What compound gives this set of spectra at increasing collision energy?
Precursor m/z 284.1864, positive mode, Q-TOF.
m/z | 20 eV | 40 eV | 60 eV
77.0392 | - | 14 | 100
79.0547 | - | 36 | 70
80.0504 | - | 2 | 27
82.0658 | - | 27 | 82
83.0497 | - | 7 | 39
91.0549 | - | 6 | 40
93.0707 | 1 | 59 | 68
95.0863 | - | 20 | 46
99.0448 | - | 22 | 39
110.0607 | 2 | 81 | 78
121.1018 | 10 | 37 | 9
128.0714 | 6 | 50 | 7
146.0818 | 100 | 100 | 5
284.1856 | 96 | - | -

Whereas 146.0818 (C6H12NO3+) is the most intense fragment under gentle conditions, 77.0392 (C6H5+) prevails under harsh ones.
What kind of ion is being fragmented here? [M+H]+
Formula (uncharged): C15H25NO4
SMILES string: O=C(CCCC1CCCC1)N1CCC(O)(C(=O)O)CC1
